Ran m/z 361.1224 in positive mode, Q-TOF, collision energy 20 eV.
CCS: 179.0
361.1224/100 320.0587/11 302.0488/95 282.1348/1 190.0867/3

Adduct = [M+H]+
Candidate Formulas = C18H20N2O4S (+2.1 ppm), C20H22Cl2N2 (-2.4 ppm), C14H24F3O3PS (+4.3 ppm), C14H13F5N6 (+8.2 ppm), C11H25N2O7PS (+8.6 ppm); 107 CHNOPSFCl formulas within 10 ppm
Formula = C18H20N2O4S
Fragments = 302.0488 C15H12NO4S+
Smiles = CCN(C)C(=O)c1cccc(C(=O)Nc2ccc(S(C)(=O)=O)cc2)c1
